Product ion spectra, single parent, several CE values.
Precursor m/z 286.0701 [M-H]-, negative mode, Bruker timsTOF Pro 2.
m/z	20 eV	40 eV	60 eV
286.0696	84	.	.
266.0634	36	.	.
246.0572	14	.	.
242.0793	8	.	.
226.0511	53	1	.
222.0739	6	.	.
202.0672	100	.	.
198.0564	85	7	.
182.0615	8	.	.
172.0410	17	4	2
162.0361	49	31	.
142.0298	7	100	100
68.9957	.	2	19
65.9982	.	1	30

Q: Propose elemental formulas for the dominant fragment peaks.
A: 266.0634 C13H10F2NO3-, 246.0572 C13H9FNO3-, 226.0511 C13H8NO3-, 202.0672 C12H9FNO-, 198.0564 C12H8NO2-, 172.0410 C7H7FNO3-, 162.0361 C9H5FNO-, 68.9957 CF3-
Q: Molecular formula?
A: C13H12F3NO3
Q: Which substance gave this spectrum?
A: 2-[(2,2,2-trifluoro-1-phenylethyl)carbamoyl]cyclopropane-1-carboxylic acid
Q: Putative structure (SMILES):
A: O=C(O)C1CC1C(=O)NC(c1ccccc1)C(F)(F)F
